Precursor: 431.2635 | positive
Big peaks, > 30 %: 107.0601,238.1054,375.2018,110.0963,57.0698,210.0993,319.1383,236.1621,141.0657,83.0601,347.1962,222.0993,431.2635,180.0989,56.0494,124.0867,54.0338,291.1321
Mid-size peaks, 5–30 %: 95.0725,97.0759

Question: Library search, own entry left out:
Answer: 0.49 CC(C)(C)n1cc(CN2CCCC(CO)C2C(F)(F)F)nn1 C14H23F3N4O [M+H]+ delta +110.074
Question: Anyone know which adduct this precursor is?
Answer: [M+H]+
Question: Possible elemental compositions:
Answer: C25H41Cl2F (-1.7 ppm), C19H30N10O2 (+2.1 ppm), C20H38ClF3N2O2 (-2.7 ppm), C23H42O3S2 (-3.1 ppm); 39 CHNOPSFCl formulas within 5 ppm
Question: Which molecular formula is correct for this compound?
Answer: C19H30N10O2
Question: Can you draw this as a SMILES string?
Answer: CC(C)(C)n1cc(CN(Cc2cn(CC(=O)O)nn2)Cc2cn(C(C)(C)C)nn2)nn1
Question: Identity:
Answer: BTTAA
Question: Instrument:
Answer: Orbitrap ID-X
Question: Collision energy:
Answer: NCE 30%
